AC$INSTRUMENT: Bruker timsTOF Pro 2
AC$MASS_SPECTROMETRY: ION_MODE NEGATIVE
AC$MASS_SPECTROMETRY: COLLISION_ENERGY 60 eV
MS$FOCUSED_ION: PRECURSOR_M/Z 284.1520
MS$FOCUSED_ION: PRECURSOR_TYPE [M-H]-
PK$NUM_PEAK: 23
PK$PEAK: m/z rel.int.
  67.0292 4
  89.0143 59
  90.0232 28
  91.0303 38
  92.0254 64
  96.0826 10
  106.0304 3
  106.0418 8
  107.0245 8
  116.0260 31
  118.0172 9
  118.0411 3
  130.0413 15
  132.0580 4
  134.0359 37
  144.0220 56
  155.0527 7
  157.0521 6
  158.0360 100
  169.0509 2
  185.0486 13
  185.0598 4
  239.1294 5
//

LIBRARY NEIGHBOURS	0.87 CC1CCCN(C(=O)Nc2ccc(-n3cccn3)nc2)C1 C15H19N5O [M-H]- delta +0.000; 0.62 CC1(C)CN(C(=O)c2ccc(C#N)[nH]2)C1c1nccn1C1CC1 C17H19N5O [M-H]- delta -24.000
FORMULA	C15H19N5O
PRECURSOR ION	C15H18N5O-
FRAGMENTS	134.0359 C6H4N3O-, 116.0260 C6H2N3-, 91.0303 C5H3N2-, 90.0232 C5H2N2-, 89.0143 C5HN2-
SMILES	CC1CCN(C(=O)Nc2ccc(-n3cccn3)nc2)CC1
NAME	4-methyl-N-[6-(1H-pyrazol-1-yl)pyridin-3-yl]piperidine-1-carboxamide
